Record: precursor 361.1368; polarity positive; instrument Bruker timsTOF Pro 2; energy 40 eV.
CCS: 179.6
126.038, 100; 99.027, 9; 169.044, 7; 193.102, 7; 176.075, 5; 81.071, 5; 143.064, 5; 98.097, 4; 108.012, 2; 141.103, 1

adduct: [M+H]+
formula: C14H24N4O3S2
precursor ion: C14H25N4O3S2+
fragments: 193.102 C7H17N2O2S+; 169.044 C7H9N2OS+; 126.038 C6H8NS+
smiles: CCc1cnc(CNC(=O)NC2CCCCC2NS(C)(=O)=O)s1
